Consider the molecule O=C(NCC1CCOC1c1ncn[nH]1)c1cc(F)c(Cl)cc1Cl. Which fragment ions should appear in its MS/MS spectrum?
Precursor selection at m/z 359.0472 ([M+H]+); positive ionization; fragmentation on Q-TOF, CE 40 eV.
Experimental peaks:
#Product m/z  rel. int. %
78.034  2
82.040  3
83.050  3
95.061  3
110.072  4
122.072  48
124.088  8
134.072  11
140.083  10
152.082  18
162.953  3
190.947  100
